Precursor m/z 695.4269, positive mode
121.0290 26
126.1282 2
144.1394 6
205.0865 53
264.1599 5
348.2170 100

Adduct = [2M+H]+
Formula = C20H29NO4
Precursor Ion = C40H59N2O8+
Groups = amide, alcohol, benzene ring, pyrrolidine
Smiles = C1CN(C(=O)c2ccc(OC3CCOCC3)cc2)CC1(CO)C(C)C
Instrument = Bruker timsTOF Pro 2
Collision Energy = 60 eV
Ccs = 280.3
